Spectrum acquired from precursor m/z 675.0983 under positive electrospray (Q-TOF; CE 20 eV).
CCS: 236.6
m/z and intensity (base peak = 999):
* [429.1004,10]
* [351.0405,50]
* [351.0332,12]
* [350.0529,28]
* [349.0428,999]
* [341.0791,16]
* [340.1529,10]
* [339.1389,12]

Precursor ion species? [2M+Na]+
Give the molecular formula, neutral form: C14H12F2N2O3S
